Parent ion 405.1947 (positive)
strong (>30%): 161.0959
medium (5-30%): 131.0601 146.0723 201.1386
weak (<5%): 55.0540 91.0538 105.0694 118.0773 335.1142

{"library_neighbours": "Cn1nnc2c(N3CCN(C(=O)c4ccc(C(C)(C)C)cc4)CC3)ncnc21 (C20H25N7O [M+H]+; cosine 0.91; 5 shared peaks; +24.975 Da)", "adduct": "[M+H]+", "candidate_formulas": "C21H21FN8 (+0.3 ppm), C20H28N4O3S (-2.0 ppm), C12H30ClFN8O2S (-2.7 ppm); 59 CHNOPSFCl formulas within 5 ppm", "formula": "C20H28N4O3S", "fragments": "201.1386 C13H17N2+; 161.0959 C11H13O+", "groups": "amide; sulfonamide; benzene ring; pyrazole", "smiles": "Cn1cc(S(=O)(=O)N2CCCN(C(=O)c3ccc(C(C)(C)C)cc3)CC2)cn1", "instrument": "Orbitrap ID-X", "collision_energy": "NCE 60"}
